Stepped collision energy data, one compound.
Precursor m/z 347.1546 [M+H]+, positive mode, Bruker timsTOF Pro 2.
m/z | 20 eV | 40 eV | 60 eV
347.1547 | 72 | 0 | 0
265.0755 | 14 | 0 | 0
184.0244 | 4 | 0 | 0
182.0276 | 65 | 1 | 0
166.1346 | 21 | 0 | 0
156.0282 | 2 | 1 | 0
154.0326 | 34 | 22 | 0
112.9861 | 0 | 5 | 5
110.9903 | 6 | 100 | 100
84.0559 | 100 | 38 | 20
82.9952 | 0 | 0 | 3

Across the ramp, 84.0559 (C3H6N3+) is the base peak at the low end and 110.9903 (C5H3OS+) at the high end.
Top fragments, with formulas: 265.0755 C11H13N4O2S+, 182.0276 C8H8NO2S+, 166.1346 C9H16N3+, 154.0326 C7H8NOS+, 110.9903 C5H3OS+, 84.0559 C3H6N3+. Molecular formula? C17H22N4O2S. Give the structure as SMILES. c1ccsc1C(=O)NC(C)C(=O)Nc1ccnn1C1CCCCC1.
